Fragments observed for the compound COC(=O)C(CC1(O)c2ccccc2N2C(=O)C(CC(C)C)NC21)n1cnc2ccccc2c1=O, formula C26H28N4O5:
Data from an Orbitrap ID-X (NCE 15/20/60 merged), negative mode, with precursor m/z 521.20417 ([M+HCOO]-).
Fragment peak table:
44.99783|8 [CHO2-]
132.04513|14 [C8H6NO-]
145.04042|100 [C8H5N2O-]
155.05843|5
310.11791|12
342.14337|80
475.19661|8 [C26H27N4O5-]
